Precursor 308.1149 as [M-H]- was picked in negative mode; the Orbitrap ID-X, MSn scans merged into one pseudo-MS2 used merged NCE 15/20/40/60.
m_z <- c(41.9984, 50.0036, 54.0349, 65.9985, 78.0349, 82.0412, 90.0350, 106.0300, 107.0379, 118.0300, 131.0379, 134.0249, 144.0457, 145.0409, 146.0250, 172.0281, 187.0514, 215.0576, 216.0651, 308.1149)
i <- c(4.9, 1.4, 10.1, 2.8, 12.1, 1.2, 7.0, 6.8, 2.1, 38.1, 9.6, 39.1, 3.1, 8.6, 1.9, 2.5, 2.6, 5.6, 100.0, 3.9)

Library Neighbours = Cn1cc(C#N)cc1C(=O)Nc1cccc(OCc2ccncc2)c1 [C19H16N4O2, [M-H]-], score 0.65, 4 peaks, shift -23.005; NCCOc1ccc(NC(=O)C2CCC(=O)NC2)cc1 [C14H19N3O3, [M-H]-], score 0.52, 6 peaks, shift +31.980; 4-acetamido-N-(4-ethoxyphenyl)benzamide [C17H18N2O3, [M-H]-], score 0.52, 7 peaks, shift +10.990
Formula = C16H15N5O2
Fragments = 216.0651 C10H8N4O2-, 215.0576 C10H7N4O2-, 134.0249 C7H4NO2-, 131.0379 C8H5NO-, 118.0300 C7H4NO-, 106.0300 C6H4NO-, 90.0350 C6H4N-, 78.0349 C5H4N-
Smiles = c1(COc2ccc(NC(=O)c3cnnn3C)cc2)ccncc1
